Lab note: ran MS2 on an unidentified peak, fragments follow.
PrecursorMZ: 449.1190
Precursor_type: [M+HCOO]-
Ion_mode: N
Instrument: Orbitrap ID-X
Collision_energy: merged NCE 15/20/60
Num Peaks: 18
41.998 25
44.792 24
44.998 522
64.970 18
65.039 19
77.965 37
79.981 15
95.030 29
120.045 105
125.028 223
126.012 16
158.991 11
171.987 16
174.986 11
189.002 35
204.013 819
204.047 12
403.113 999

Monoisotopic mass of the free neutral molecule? 404.1206. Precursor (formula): C21H22FN2O6S-. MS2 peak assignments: 403.113 C20H20FN2O4S-, 204.013 C10H6NO2S-, 120.045 C7H6NO-. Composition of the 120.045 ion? C7H6NO-. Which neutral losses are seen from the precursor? CH2O2 (formic acid from the adduct) to 403.113. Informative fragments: 41.998 = cyanate. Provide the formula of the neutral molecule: C20H21FN2O4S. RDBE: 11. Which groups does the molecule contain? amide; methoxy; sulfonamide; benzene ring; piperidine; pyrrolidine; aryl fluoride. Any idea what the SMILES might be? COc1ccc(F)cc1S(=O)(=O)N1CC2CC(NC(=O)c3ccccc3)C1C2.
